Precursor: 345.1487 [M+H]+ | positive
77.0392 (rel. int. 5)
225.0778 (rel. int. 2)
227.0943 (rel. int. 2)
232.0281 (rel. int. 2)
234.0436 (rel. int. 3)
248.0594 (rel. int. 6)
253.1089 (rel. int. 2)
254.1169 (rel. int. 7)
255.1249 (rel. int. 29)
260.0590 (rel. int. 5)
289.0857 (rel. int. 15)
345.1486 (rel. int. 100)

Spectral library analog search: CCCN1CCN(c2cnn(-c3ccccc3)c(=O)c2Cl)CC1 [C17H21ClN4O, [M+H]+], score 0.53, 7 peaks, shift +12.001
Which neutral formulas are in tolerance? C18H21ClN4O (+3.0 ppm), C14H25N4O2PS (-6.3 ppm), C12H28N2O5S2 (-7.4 ppm); 70 CHNOPSFCl formulas within 10 ppm
Which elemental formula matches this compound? C18H21ClN4O
Product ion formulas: 289.0857 C14H14ClN4O+, 255.1249 C14H15N4O+, 254.1169 C14H14N4O+
List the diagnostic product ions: 77.0392 = phenyl
Inferred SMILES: C=C(C)CN1CCN(c2cnn(-c3ccccc3)c(=O)c2Cl)CC1
Instrument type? Bruker timsTOF Pro 2
Energy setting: stepped 20/40/60 eV
